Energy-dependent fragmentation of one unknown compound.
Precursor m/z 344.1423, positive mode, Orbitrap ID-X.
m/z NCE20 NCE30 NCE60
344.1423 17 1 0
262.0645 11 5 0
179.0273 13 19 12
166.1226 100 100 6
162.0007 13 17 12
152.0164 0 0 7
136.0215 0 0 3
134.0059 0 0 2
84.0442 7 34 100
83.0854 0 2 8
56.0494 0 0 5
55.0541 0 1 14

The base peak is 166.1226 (C10H16NO+) when the collision energy is low and 84.0442 (C4H6NO+) when it is high.
adduct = [M+H]+
fragments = 262.0645 C12H12N3O2S+; 179.0273 C8H7N2OS+; 166.1226 C10H16NO+; 162.0007 C8H4NOS+; 84.0442 C4H6NO+; 55.0541 C4H7+
formula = C18H21N3O2S
smiles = O=C(NC1CC(=O)N(C2CCCCC2)C1)c1cnc2ccsc2c1
